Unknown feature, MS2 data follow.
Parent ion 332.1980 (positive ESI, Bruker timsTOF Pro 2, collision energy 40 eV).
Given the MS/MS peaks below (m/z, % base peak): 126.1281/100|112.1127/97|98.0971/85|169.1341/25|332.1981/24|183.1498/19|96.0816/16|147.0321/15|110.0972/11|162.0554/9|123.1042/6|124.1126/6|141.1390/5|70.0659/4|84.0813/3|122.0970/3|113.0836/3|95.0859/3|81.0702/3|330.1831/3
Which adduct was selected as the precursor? [M+H]+
Best-fit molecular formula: C18H25N3O3
In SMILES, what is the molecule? COc1cc(C#N)ccc1OCC(=O)NCCC1CCN(C)CC1
